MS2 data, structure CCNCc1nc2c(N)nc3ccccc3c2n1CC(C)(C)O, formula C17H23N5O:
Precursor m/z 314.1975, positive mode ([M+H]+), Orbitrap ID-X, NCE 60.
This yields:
55.0542[0.062] = C4H7+
185.0826[0.570] = C10H9N4+
193.0765[0.054]
197.0826[0.279] = C11H9N4+
209.0829[0.159] = C12H9N4+
210.0909[0.191]
211.0981[0.054] = C12H11N4+
222.0907[0.118]
223.0988[0.076] = C13H11N4+
234.1033[0.138] = C15H12N3+
235.0987[0.339] = C14H11N4+
236.1065[0.714]
251.1300[1.000] = C15H15N4+
252.1139[0.075] = C15H14N3O+
253.1092[0.159] = C14H13N4O+
257.1406[0.079] = C14H17N4O+
